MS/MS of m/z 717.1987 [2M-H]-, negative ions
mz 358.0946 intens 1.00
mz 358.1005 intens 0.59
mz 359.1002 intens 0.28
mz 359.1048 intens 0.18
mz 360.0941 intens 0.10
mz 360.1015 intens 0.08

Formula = C18H18ClN3O3
Precursor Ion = C36H35Cl2N6O6-
Instrument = Bruker timsTOF Pro 2
Collision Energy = 20 eV
Ccs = 270.5
